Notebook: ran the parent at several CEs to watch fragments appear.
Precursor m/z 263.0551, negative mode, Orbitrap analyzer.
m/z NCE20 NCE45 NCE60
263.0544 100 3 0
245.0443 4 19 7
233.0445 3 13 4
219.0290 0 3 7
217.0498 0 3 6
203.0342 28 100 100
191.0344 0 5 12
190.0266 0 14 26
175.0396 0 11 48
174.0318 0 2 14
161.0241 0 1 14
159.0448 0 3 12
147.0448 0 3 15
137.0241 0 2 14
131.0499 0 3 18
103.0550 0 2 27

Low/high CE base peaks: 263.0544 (C13H11O6-) / 203.0342 (C11H7O4-).
Adduct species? [M-H]-. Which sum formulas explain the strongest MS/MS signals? 245.0443 C13H9O5-, 233.0445 C12H9O5-, 203.0342 C11H7O4-, 191.0344 C10H7O4-, 190.0266 C10H6O4-, 175.0396 C10H7O3-, 174.0318 C10H6O3-, 161.0241 C9H5O3-. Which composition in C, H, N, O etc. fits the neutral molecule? C13H12O6. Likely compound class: Benzopyrans / 1-benzopyrans. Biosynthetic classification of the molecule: Polyketides / Chromanes. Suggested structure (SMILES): CC1(O)Cc2oc3cc(O)c(O)cc3c(=O)c2CO1. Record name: Penialidin F.
